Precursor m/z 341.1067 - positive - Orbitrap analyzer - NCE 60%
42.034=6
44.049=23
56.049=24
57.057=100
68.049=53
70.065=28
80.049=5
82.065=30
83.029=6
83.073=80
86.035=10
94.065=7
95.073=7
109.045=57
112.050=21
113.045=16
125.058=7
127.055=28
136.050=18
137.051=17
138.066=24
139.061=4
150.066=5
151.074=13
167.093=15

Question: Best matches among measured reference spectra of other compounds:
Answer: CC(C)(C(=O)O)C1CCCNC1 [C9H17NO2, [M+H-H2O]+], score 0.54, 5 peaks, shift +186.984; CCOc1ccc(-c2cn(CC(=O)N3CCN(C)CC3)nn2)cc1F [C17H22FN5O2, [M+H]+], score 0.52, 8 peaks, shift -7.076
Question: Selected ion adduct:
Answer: [M+H]+
Question: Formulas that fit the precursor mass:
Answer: C9H18ClFN8OS (-0.8 ppm), C14H17FN4O3S (-3.3 ppm), C10H19F3O9 (+3.8 ppm), C10H13FN10OS (+4.6 ppm); 44 CHNOPSFCl formulas within 5 ppm
Question: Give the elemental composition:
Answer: C14H17FN4O3S
Question: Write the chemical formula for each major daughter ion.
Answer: 138.066 C6H8N3O+, 109.045 C7H6F+, 83.073 C5H9N+, 82.065 C5H8N+, 70.065 C4H8N+, 68.049 C4H6N+, 57.057 C3H7N+, 56.049 C3H6N+
Question: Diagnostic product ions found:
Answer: 109.045 = fluorobenzyl
Question: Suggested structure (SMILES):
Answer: Cc1cc(F)cc(S(=O)(=O)N2CCCC(c3n[nH]c(=O)[nH]3)C2)c1
